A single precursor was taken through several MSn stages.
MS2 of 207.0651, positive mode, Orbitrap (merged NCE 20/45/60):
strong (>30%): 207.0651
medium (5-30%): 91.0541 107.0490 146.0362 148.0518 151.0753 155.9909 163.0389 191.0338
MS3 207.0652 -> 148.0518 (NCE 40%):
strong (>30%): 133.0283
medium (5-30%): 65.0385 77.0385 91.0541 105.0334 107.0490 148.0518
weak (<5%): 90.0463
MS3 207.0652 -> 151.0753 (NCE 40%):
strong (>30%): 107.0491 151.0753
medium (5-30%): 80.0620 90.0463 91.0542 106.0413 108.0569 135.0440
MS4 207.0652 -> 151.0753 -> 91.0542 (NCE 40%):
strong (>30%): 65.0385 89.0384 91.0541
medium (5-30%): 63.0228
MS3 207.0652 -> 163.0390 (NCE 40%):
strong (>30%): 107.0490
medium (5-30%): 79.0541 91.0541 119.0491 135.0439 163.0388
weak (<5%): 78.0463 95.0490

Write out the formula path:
C11H11O4+ -(C2H3O2)-> C9H8O2+
C11H11O4+ -(C2O2)-> C9H11O2+ -(C2H4O2)-> C7H7+
C11H11O4+ -(C2H4O)-> C9H7O3+
ADDUCT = [M+H]+
FORMULA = C11H10O4
CLASS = Coumarins and derivatives
NP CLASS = Shikimates and Phenylpropanoids; Coumarins; Simple coumarins
NAME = Scoparone
SMILES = COc1cc2ccc(=O)oc2cc1OC
